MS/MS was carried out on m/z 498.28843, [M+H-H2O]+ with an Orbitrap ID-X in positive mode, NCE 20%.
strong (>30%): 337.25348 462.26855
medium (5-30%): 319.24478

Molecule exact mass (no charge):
515.2917
Which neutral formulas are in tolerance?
C26H45NO7S (+0.1 ppm), C24H39F2N5O5 (-0.4 ppm), C19H45N7O5S2 (-1.2 ppm), C23H44ClF2N3O5 (-4.0 ppm); 73 CHNOPSFCl formulas within 5 ppm
Molecular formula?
C26H45NO7S
Peak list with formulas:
462.26855 C26H40NO4S+; 337.25348 C24H33O+
Class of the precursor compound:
Lipids and lipid-like molecules / Steroids and steroid derivatives
Natural-product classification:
Terpenoids / Steroids / Cholane steroids
Name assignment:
Taurocholic acid
What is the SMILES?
CC(CCC(=O)NCCS(=O)(=O)O)C1CCC2C3C(O)CC4CC(O)CCC4(C)C3CC(O)C12C
Organisms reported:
Homo sapiens
